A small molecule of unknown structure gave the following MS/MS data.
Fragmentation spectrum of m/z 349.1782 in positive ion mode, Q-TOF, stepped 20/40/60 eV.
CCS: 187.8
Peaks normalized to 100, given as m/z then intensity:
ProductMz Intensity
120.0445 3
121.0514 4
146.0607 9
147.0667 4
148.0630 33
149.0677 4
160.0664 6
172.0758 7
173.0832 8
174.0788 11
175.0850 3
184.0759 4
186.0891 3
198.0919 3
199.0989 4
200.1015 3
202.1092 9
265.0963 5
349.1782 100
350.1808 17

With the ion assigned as [M+H]+, the free molecule has mass 349.1782 - 1.0073 = 348.1709.
Mass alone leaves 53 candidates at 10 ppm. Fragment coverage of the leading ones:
C16H21FN6O2 -0.2 ppm, 84%
C17H25N4O2P -1.7 ppm, 79%
C18H25ClN4O -2.2 ppm, 83%
C19H20N6O +3.1 ppm, 81%
C16H24N6OS -6.6 ppm, 82%
Equal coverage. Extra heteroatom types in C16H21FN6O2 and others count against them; C19H20N6O stands (+3.1 ppm, RDBE 13).
Key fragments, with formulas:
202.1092 C10H12N5+, loss of C9H9NO
174.0788 C8H8N5+, loss of C11H13NO
173.0832 C9H9N4+, loss of C10H12N2O
172.0758 C11H10NO+, loss of C8H11N5
148.0630 C6H6N5+, loss of C13H15NO
146.0607 C9H8NO+, loss of C10H13N5
121.0514 C5H5N4+, loss of C14H16N2O
Interpreted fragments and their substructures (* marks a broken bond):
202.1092 *C1CCN(c2ncnc3[nH]ncc23)CC1
146.0607 *c1c[nH]c2ccc(OC)cc12
121.0514 *c1ncnc2[nH]ncc12
Compound: COc1ccc2[nH]cc(C3CCN(c4ncnc5[nH]ncc45)CC3)c2c1; Formula: C19H20N6O
